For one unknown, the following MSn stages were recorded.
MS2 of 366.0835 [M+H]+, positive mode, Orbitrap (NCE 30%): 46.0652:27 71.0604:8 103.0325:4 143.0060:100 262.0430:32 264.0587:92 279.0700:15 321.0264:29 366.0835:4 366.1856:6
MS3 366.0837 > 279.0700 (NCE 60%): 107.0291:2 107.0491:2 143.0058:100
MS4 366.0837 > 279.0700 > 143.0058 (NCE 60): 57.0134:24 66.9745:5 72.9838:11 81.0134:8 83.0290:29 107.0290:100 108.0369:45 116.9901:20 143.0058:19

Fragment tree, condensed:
C17H18ClFN3OS+ -(C3H5NS)-> C14H13ClFN2O+ -(C7H8N2O)-> C7H5ClF+
Write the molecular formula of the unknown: C17H17ClFN3OS. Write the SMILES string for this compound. CCNC(=S)NN=Cc1cccc(OCc2c(F)cccc2Cl)c1.
